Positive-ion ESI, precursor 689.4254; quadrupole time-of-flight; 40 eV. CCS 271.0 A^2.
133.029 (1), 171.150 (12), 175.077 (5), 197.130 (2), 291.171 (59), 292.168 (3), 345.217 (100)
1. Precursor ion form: [2M+H]+
2. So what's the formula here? C20H28N2O3
3. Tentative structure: O=C(c1ccccc1OCC1CC1)N1CCN(C2CCOCC2)CC1
